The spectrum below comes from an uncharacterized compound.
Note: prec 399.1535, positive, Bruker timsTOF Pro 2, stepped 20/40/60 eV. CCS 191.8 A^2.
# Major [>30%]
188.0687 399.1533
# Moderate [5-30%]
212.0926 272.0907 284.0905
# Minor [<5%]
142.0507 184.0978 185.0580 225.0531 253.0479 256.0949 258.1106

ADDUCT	[M+H]+
FORMULA	C19H21F3N2O4
SMILES	CN1C(=O)CCC(C(=O)N2CCC(C(=O)O)C2)C1c1ccc(C(F)(F)F)cc1
